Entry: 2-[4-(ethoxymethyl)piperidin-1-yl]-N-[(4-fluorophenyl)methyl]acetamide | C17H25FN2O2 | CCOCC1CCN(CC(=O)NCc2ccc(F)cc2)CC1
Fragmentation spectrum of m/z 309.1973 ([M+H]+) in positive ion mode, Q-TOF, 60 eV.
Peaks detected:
110.097,100(C7H12N+)  109.045,76(C7H6F+)  95.073,52(C6H9N+)  94.065,48(C6H8N+)  82.065,37(C5H8N+)  108.081,30(C7H10N+)
81.070,14(C6H9+)  83.029,14  112.112,13(C7H14N+)  67.054,13(C5H7+)  79.054,12(C6H7+)  68.049,11(C4H6N+)
77.039,11(C6H5+)  81.057,8(C5H7N+)  80.049,8(C5H6N+)  156.139,7(C9H18NO+)
Ion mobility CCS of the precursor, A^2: 179.4
